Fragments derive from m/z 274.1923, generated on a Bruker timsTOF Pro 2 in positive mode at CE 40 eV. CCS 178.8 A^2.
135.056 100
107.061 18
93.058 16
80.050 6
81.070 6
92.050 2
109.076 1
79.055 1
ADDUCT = [M+H]+
NEUTRAL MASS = 273.1841
FORMULA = C16H23N3O
NAME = 3-[(1R,2S)-2-cyclohexylcyclopropyl]-1-[(pyridin-4-yl)methyl]urea
SMILES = N(C(=O)NCc1ccncc1)C1CC1C1CCCCC1
